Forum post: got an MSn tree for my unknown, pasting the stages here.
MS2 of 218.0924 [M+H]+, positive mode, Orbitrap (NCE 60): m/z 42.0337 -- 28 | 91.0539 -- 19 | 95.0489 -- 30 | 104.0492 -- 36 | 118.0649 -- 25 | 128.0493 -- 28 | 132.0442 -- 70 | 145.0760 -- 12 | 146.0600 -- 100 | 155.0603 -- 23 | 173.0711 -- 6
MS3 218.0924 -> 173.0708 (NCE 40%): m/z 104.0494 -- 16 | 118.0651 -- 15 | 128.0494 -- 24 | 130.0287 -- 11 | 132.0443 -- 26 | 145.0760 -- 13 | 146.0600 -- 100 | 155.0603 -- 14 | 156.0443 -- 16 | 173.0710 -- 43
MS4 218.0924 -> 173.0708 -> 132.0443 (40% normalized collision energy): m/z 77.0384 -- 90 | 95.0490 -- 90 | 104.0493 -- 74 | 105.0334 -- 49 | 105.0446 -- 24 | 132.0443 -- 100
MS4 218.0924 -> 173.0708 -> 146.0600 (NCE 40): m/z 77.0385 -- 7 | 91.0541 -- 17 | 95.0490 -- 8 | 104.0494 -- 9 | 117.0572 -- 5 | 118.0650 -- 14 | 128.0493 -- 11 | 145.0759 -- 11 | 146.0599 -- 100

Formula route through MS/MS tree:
C11H12N3O2+ -(CH3NO)-> C10H9N2O+ -(C2H3N)-> C8H6NO+
C11H12N3O2+ -(CH3NO)-> C10H9N2O+ -(CHN)-> C9H8NO+
1. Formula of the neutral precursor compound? C11H11N3O2
2. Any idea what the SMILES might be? N(c1ccccc1)c1cn(C)nc1C(=O)O
